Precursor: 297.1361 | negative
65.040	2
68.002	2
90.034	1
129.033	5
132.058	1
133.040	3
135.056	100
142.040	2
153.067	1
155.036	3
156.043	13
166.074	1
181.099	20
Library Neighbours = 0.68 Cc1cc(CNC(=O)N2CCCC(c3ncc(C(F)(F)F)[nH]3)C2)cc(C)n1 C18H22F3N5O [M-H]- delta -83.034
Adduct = [M-H]-
Formula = C16H18N4O2
Fragments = 181.099 C9H13N2O2-, 155.036 C8H3N4-, 135.056 C7H7N2O-
Smiles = CCOC1(c2nc(-c3nccc4[nH]ccc34)no2)CCCC1
Instrument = Bruker timsTOF Pro 2
Collision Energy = 60 eV
Ccs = 177.3
